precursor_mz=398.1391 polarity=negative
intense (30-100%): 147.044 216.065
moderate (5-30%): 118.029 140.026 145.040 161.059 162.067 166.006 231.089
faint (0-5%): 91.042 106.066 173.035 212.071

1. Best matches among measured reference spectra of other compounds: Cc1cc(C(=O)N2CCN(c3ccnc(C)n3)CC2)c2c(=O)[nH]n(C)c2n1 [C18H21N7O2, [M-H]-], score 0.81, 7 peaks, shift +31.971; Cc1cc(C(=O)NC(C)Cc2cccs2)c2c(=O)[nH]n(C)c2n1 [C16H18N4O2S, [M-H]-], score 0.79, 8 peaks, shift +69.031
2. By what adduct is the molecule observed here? [M-H]-
3. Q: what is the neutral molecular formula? C20H22ClN5O2
4. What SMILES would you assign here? Cc1cc(C(=O)N2CCN(c3cc(Cl)ccc3C)CC2)c2c(=O)[nH]n(C)c2n1
5. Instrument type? Bruker timsTOF Pro 2
6. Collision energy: 60 eV
7. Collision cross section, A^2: 201.5
